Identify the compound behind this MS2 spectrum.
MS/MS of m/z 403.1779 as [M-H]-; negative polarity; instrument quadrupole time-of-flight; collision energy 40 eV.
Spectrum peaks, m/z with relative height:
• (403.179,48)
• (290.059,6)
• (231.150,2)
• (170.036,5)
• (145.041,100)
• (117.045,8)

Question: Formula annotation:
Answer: C23H24N4O3
Question: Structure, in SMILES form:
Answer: CC1CC(C)CN(C(=O)c2ccccc2NC(=O)c2n[nH]c3ccccc3c2=O)C1
Question: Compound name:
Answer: N-[2-(3,5-dimethylpiperidine-1-carbonyl)phenyl]-4-oxo-1,4-dihydrocinnoline-3-carboxamide
